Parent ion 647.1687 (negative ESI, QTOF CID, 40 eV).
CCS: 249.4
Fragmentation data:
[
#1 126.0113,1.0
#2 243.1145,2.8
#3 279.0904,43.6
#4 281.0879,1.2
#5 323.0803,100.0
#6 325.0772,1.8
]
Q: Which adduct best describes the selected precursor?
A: [2M-H]-
Q: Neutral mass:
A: 324.0877
Q: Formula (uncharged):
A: C15H17ClN2O4
Q: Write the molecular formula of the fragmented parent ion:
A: C30H33Cl2N4O8-
Q: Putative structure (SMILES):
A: O=C(CN1CCCCCC1=O)Nc1cc(Cl)cc(C(=O)O)c1
